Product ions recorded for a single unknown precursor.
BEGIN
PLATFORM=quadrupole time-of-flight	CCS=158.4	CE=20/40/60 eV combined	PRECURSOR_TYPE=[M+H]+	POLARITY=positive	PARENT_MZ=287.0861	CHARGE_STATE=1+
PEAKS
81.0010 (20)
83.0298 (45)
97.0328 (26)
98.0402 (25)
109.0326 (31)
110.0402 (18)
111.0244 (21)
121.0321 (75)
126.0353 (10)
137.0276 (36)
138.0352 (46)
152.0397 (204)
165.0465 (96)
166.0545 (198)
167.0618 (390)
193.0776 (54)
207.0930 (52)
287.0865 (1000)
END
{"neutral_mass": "286.0787", "formula": "C12H15FN2O3S", "smiles": "CC(CS(C)(=O)=O)N(C)c1nc2ccc(F)cc2o1"}
